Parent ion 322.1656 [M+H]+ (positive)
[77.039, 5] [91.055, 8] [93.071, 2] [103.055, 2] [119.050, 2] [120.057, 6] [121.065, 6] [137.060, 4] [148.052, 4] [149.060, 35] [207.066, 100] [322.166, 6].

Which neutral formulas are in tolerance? C18H19N5O (-2.0 ppm), C17H23NO5 (+2.2 ppm), C10H23F4N5S (-8.4 ppm); 26 CHNOPSFCl formulas within 10 ppm. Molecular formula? C17H23NO5. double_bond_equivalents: 7. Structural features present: carboxylic acid; amide; benzene ring. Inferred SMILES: C(Oc1c(C)cc(C(=O)N2CCOCCC2C)cc1C)C(=O)O. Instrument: Bruker timsTOF Pro 2. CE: stepped 20/40/60 eV. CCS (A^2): 178.2.
